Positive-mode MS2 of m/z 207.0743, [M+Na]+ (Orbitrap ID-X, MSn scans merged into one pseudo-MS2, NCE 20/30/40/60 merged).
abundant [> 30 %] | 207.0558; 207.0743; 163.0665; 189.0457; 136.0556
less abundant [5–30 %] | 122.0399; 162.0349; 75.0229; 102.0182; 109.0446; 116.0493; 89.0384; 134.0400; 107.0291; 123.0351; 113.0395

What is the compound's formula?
C8H12N2O3
Which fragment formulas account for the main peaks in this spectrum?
102.0182 C3H4NO3+
Tentative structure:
C(=O)(O)CN1CCN(C2CC2)C1=O
